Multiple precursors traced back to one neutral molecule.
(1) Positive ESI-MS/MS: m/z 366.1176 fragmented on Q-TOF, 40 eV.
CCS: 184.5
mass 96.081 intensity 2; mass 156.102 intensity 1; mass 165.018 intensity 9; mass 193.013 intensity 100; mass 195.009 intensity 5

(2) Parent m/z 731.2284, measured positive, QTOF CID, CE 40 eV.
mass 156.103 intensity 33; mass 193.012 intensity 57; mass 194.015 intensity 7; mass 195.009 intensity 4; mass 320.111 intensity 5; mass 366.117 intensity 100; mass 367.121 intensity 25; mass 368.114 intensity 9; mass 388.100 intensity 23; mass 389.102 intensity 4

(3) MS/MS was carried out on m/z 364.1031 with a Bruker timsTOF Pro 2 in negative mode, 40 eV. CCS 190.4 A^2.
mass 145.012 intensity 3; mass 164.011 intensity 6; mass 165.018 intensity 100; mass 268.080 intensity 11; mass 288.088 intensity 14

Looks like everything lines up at 365.1103 from 366.1176 as [M+H]+, 365.1106 from 731.2284 as [2M+H]+, 365.1104 from 364.1031 as [M-H]- neutral.
1. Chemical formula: C18H20FNO4S
2. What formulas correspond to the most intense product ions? from the [M+H]+ precursor, 193.013 C10H6FOS+; 165.018 C9H6FS+
3. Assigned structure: COCC1(C(=O)O)CCN(C(=O)c2sc3cc(F)ccc3c2C)CC1
4. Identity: 1-(6-fluoro-3-methyl-1-benzothiophene-2-carbonyl)-4-(methoxymethyl)piperidine-4-carboxylic acid
